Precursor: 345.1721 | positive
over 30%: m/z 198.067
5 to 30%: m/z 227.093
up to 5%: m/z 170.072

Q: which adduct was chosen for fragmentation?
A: [M+H]+
Q: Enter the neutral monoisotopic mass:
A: 344.1637
Q: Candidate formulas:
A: C11H21FN10S (-2.1 ppm), C13H22ClFN8 (+2.4 ppm), C21H20N4O (+3.2 ppm); 51 CHNOPSFCl formulas within 10 ppm
Q: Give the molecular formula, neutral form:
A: C21H20N4O
Q: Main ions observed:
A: 227.093 C12H11N4O+; 198.067 C11H8N3O+
Q: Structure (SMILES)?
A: CC1CN(C(=O)c2cccc(Nc3cnccn3)c2)C1c1ccccc1
Q: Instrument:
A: Bruker timsTOF Pro 2
Q: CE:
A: 20 eV
Q: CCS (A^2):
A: 183.8
